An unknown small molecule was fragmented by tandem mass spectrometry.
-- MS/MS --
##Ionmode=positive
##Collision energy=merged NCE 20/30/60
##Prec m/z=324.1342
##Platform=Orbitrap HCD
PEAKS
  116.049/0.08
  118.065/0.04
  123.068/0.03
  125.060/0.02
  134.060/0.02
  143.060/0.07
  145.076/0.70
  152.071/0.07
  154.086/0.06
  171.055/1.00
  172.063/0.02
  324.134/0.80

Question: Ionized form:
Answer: [M+H]+
Question: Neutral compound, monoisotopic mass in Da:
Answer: 323.1270
Question: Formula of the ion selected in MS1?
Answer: C18H18N3O3+
Question: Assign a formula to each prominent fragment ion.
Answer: 171.055 C10H7N2O+, 154.086 C8H12NO2+, 152.071 C8H10NO2+, 145.076 C9H9N2+, 143.060 C9H7N2+, 118.065 C8H8N+, 116.049 C8H6N+
Question: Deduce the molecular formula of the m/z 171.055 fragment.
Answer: C10H7N2O+
Question: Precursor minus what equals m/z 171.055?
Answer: C8H11NO2
Question: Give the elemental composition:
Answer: C18H17N3O3
Question: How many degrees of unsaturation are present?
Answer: 12
Question: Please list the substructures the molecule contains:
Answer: amide; methoxy; benzene ring; pyridine
Question: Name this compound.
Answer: N-(3,4-DIMETHOXYPHENYL)-1-(PYRIDIN-3-YL)-1H-PYRROLE-2-CARBOXAMIDE
Question: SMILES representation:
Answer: c1(-n2cccc2C(=O)Nc2ccc(OC)c(OC)c2)cccnc1
